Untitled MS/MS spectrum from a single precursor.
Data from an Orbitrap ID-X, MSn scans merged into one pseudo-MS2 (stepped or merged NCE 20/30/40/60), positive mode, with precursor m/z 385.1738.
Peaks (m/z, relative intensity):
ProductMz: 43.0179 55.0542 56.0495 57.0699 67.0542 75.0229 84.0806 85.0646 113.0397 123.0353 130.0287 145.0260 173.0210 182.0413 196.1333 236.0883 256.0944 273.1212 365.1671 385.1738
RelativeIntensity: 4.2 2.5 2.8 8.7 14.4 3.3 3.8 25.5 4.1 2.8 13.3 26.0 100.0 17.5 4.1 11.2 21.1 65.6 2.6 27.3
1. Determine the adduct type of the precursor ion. [M+H]+
2. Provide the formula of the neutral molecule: C19H23F3N2O3
3. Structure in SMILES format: O=C(NC1CCN(C(=O)c2ccccc2C(F)(F)F)CC1)C1CCOCC1
